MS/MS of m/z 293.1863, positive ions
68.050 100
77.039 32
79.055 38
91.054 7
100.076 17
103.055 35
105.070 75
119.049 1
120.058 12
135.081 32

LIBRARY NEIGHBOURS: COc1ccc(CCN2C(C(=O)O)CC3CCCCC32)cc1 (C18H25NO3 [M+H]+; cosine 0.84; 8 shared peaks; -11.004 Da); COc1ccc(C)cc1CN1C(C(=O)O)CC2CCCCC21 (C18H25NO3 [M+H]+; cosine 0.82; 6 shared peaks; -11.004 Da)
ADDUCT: [M+H]+
NEUTRAL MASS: 292.1787
FORMULA: C16H24N2O3
PRECURSOR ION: C16H25N2O3+
FRAGMENTS: 105.070 C8H9+, 103.055 C8H7+, 79.055 C6H7+, 77.039 C6H5+, 68.050 C4H6N+
SMILES: COc1ccccc1CCN(C)C(=O)C1CC(OC)CN1
INSTRUMENT: Bruker timsTOF Pro 2
COLLISION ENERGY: 60 eV
CCS: 164.4
